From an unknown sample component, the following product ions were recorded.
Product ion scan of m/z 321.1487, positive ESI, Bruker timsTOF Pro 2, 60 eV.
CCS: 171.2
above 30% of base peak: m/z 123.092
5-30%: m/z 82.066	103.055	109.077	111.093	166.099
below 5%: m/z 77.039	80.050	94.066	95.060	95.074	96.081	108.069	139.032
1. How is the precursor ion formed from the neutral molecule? [M+H]+
2. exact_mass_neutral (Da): 320.1404
3. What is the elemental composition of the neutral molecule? C16H21ClN4O
4. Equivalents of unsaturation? 8
5. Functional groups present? urea, benzene ring, pyrazole, aryl chloride
6. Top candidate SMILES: c1(C(C)NC(=O)NCc2c(C)nn(C)c2C)ccc(Cl)cc1
